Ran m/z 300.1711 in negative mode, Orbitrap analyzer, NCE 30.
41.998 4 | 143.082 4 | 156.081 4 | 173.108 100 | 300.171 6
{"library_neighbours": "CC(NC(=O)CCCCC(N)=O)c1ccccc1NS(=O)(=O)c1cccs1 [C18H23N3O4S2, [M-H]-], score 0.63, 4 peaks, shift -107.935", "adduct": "[M-H]-", "formula": "C17H23N3O2", "fragments": "173.108 C11H13N2-, 156.081 C11H10N-, 143.082 C6H11N2O2-, 41.998 CNO-", "diagnostic_ions": "41.998 = cyanate", "smiles": "Cc1cccc2[nH]cc(CCNC(=O)NC3CCOCC3)c12"}
